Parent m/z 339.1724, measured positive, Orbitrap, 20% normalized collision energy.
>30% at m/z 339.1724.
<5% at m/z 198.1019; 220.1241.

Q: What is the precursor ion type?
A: [M+H]+
Q: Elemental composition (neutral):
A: C18H19FN6
Q: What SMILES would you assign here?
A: CCc1ncnc(N2CCC3CN(c4ccc(C#N)cn4)CC32)c1F
